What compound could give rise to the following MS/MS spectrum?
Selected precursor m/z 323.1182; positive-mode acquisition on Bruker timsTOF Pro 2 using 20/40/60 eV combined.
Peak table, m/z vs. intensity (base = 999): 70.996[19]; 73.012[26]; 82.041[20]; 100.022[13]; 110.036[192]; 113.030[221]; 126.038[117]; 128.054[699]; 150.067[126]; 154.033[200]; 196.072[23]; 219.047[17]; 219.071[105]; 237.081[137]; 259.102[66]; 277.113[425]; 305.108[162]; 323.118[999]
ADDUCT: [M+H]+
FORMULA: C14H18N4O3S
SMILES: CCc1nc(C)c(C(=O)Nc2ccn(C(C)(C)C(=O)O)n2)s1
